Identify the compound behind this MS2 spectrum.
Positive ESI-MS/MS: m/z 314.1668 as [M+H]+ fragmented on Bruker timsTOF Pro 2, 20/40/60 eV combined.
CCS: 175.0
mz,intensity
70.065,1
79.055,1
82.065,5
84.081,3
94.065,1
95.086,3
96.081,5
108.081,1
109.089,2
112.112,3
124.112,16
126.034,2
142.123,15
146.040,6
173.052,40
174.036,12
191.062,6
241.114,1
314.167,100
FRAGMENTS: 191.062 C10H8FN2O+; 174.036 C10H5FNO+; 173.052 C10H6FN2+; 146.040 C9H5FN+; 124.112 C8H14N+
FORMULA: C18H20FN3O
SMILES: CC1(NC(=O)c2cc(F)cc3cccnc23)CN2CCC1CC2
